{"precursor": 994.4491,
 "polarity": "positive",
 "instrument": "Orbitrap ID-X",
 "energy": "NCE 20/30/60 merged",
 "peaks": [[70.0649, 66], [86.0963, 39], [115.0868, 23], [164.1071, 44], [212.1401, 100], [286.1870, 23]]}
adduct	[M+H]+
formula	C43H67N11O12S2
name	Atosiban
smiles	C(N)(=O)CC1NC(=O)C(C(C)O)NC(=O)C(C(C)CC)NC(=O)C(Cc2ccc(OCC)cc2)NC(=O)CCSSCC(C(=O)N2CCCC2C(=O)NC(CCCN)C(=O)NCC(N)=O)NC1=O
